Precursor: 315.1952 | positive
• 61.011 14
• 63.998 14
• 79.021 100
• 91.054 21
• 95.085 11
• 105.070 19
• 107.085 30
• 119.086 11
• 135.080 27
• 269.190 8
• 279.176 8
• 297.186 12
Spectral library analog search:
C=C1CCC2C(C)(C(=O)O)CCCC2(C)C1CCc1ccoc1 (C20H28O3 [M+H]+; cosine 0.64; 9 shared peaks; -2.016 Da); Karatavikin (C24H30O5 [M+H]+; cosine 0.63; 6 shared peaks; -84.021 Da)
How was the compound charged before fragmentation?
[M+H-2H2O]+
Suggest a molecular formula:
C20H30O5
So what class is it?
Prenol lipids / Diterpenoids
Classification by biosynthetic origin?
Terpenoids / Diterpenoids
Structure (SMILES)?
C=C1C(=O)C23C(O)CC4C(C)(C)CCC(O)C4(CO)C2CCC1C3O
Compound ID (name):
kamebakaurin
Instrument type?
Orbitrap ID-X
Energy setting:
NCE 20/30/60 merged
